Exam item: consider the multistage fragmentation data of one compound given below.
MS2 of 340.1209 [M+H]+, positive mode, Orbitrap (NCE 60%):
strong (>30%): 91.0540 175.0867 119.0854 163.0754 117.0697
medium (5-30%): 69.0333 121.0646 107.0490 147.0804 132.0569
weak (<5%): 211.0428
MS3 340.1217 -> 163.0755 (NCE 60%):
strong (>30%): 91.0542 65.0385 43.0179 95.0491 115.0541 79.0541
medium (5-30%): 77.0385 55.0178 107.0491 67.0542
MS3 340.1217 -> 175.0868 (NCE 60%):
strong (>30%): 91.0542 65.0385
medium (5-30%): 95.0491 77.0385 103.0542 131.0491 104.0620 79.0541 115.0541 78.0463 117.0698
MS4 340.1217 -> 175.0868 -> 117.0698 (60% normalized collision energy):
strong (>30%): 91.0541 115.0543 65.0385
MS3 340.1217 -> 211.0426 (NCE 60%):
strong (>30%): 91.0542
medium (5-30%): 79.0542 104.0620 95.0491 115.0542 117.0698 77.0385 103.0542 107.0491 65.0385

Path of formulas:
C16H22NO5S+ -(C6H11NO2)-> C10H11O3S+
FORMULA: C16H21NO5S
SMILES: CC1C(C(=O)O)CCN1S(=O)(=O)c1ccc2c(c1)CC(C)(C)O2
